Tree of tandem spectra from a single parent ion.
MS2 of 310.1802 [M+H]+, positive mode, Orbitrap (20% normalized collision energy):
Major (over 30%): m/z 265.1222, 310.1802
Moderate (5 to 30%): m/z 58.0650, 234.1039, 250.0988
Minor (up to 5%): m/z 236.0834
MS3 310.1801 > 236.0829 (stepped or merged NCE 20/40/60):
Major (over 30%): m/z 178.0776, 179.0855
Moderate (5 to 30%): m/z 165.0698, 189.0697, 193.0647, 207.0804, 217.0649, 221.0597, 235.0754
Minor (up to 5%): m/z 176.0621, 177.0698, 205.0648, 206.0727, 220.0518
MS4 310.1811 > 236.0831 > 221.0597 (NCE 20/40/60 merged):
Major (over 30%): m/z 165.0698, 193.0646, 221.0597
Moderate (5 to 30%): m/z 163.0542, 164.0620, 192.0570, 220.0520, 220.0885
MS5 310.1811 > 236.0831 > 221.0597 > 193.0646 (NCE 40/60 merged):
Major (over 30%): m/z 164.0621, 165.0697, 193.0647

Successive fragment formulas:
C20H24NO2+ -(C4H12N)-> C16H12O2+ -(CH3)-> C15H9O2+ -(CO)-> C14H9O+
{"formula": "C20H23NO2", "smiles": "COc1cc(CCN(C)C)c2ccc3ccccc3c2c1OC", "name": "Atherosperminine", "reported_from": "Annona muricata, Fissistigma glaucescens, Atherosperma moschatum"}
